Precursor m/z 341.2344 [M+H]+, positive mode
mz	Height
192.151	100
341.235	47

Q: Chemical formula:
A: C20H28N4O
Q: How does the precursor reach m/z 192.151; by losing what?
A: C9H11NO
Q: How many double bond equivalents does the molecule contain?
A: 9
Q: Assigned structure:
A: Cc1ccc(C)c(NC(=O)C(C)N2CCC(Cc3cnn(C)c3)C2)c1
Q: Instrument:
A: Bruker timsTOF Pro 2
Q: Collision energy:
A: 20 eV
Q: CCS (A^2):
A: 183.4
